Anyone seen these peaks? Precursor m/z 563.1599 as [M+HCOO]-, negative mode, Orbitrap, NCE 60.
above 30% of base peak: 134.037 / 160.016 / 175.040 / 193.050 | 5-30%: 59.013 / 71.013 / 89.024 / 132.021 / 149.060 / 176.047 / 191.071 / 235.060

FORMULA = C22H30O14
SMILES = OC1C(CO)OC(CO)(OC2OC(COC(=O)C=Cc3ccc(O)c(OC)c3)C(O)C(O)C2O)C1O
NAME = Arillatose B
